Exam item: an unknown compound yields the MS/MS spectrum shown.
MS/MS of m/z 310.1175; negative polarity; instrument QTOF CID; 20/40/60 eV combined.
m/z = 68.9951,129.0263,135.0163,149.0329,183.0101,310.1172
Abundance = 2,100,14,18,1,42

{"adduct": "[M-H]-", "formula": "C15H16F3N3O", "groups": "amide; benzene ring; pyrazole; trifluoromethyl", "smiles": "Cc1ccccc1CCNC(=O)Cn1ccc(C(F)(F)F)n1"}
